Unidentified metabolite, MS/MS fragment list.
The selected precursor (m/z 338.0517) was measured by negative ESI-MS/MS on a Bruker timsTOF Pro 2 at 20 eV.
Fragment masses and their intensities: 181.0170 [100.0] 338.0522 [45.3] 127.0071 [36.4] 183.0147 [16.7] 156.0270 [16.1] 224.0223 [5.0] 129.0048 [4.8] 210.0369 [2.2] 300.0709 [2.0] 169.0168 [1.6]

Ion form [M-H]-; neutral M computed as 338.0517 + 1.0073 = 339.0590.
formula_candidates=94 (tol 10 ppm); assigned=C15H12ClF2N3O2; error=+1.1 ppm; rdbe=10
Going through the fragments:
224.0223 C9H7ClN3O2-, loss of C6H4F2
181.0170 C8H6ClN2O-, loss of C7H5F2NO
156.0270 C7H4F2NO-, loss of C8H7ClN2O
127.0071 C5H4ClN2-, loss of C10H7F2NO2
Likely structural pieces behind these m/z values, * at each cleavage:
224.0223 *C(=O)NCCC(=O)Nc1ccc(Cl)cn1
181.0170 *CCC(=O)Nc1ccc(Cl)cn1
156.0270 *NC(=O)c1ccc(F)cc1F
127.0071 *Nc1ccc(Cl)cn1
Pretty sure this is O=C(CCNC(=O)c1ccc(F)cc1F)Nc1ccc(Cl)cn1 - formula checks out as C15H12ClF2N3O2.
